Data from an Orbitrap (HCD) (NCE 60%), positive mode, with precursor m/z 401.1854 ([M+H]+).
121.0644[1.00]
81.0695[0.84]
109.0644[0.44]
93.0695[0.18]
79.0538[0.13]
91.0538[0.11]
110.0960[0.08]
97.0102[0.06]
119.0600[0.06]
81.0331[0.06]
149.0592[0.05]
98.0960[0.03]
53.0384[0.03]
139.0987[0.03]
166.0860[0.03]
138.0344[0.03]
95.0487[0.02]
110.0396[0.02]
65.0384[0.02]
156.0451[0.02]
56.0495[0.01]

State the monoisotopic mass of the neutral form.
400.1798
Molecular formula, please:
C22H25FN2O4
Can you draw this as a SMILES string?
Cc1cccc(OCC(=O)NC2CCCC(OC(=O)Nc3ccc(F)cc3)C2)c1
